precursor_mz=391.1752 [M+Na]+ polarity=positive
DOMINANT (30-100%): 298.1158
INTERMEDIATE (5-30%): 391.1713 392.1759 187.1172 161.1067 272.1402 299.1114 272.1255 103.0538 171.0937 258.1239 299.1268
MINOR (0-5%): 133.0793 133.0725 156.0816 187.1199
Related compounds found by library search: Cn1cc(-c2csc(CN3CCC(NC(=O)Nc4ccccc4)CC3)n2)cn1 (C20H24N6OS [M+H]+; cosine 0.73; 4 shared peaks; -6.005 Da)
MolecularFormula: C20H24N4O3
Main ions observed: 299.1114 C13H16N4NaO3+; 298.1158 C14H17N3NaO3+; 171.0937 C11H11N2+; 161.1067 C10H13N2+; 103.0538 C8H7+
Compound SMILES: O=C(CNc1ccccc1N1CCC(O)CC1)NC(=O)Nc1ccccc1
Molecule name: 3-(2-{[2-(4-hydroxypiperidin-1-yl)phenyl]amino}acetyl)-1-phenylurea
Which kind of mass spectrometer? Bruker timsTOF Pro 2
Collision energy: stepped 20/40/60 eV
CCS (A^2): 186.1
